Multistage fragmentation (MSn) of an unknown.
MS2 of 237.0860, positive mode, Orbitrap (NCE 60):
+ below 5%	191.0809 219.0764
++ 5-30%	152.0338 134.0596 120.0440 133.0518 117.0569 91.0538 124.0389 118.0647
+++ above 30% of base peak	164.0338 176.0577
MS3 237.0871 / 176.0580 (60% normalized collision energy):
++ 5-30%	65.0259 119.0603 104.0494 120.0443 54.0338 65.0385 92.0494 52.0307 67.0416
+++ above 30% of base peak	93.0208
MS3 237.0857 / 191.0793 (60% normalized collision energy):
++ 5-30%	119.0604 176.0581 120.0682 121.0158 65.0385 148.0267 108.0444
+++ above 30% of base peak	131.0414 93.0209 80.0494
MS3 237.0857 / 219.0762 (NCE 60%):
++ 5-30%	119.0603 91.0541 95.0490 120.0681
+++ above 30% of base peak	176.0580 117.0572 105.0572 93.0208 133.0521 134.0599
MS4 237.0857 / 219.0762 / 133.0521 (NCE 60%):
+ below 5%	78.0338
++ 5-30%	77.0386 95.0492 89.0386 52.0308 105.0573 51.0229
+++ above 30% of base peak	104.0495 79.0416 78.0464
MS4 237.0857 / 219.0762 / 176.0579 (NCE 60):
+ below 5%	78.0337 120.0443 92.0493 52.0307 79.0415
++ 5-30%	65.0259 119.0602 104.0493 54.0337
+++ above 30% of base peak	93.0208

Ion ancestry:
C11H13N2O4+, minus C2H5O2 gives C9H8N2O2+
C11H13N2O4+, minus H2O gives C11H11N2O3+, minus C3H4NO2 gives C8H7NO+
C11H13N2O4+, minus H2O gives C11H11N2O3+, minus C2H3O gives C9H8N2O2+
Question: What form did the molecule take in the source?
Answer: [M+H]+
Question: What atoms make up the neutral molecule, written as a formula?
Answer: C11H12N2O4
Question: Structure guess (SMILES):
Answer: COc1ccc(C(=O)O)cc1N1CCNC1=O
